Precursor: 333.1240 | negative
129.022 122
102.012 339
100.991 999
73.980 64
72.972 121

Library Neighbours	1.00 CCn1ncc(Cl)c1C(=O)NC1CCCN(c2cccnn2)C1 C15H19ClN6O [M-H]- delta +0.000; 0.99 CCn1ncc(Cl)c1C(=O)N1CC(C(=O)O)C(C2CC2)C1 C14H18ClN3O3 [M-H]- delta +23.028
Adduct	[M-H]-
Candidate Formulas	C15H19ClN6O (+1.2 ppm), C12H25ClF2N2O2S (+5.8 ppm), C8H24ClN6O4P (+8.3 ppm), C13H26F3O2PS (-9.1 ppm); 65 CHNOPSFCl formulas within 10 ppm
Formula	C15H19ClN6O
Precursor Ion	C15H18ClN6O-
Smiles	N(CC1CCCN1c1cccnn1)C(=O)c1c(Cl)cnn1CC
Name	4-chloro-1-ethyl-N-{[1-(pyridazin-3-yl)pyrrolidin-2-yl]methyl}-1H-pyrazole-5-carboxamide
Instrument	Bruker timsTOF Pro 2
Collision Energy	40 eV
Ccs	179.7
